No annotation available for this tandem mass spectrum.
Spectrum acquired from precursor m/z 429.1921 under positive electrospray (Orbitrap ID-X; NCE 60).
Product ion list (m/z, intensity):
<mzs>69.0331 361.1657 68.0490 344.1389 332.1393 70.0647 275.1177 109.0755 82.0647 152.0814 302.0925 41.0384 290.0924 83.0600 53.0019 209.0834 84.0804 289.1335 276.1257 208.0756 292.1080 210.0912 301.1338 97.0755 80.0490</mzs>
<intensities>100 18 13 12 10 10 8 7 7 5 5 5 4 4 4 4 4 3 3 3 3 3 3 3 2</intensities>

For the [M+H]+ case the neutral comes to 429.1921 - 1.0073 = 428.1848 Da.
Mass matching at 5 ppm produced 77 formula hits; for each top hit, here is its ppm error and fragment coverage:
C25H24N4O3 0.0 ppm, 100%
C15H22F2N10O3 +0.9 ppm, 99%
C18H24N10OS -1.6 ppm, 99%
C20H25ClN8O +2.0 ppm, 99%
Record: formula C25H24N4O3; mass accuracy 0.0 ppm; RDBE 16; chosen by fragment support.
Assigned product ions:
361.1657 C21H21N4O2+, loss of C4H4O
344.1389 C21H18N3O2+, loss of C4H7NO
332.1393 C20H18N3O2+, loss of C5H7NO
302.0925 C18H12N3O2+, loss of C7H13NO
152.0814 C7H10N3O+, loss of C18H15NO2
82.0647 C5H8N+, loss of C20H17N3O3
70.0647 C4H8N+, loss of C21H17N3O3; pyrrolinium (proline/pyrrolidine immonium)
69.0331 C4H5O+, loss of C21H20N4O2
68.0490 C4H6N+, loss of C21H19N3O3
Possible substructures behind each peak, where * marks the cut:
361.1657 *N1CCC(Cc2n[nH]c(=O)n2-c2ccc(-c3ccc4occc4c3)cc2)C1
344.1389 *CCC(C*)Cc1n[nH]c(=O)n1-c1ccc(-c2ccc3occc3c2)cc1
302.0925 *C(*)Cc1n[nH]c(=O)n1-c1ccc(-c2ccc3occc3c2)cc1
82.0647 *CC1CCN(*)C1
This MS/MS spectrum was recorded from c1cc2cc(-c3ccc(-n4c(CC5CCN(C(=O)C6CC6)C5)n[nH]c4=O)cc3)ccc2o1, which has the formula C25H24N4O3.
Which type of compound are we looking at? Benzofurans / Phenylbenzofurans
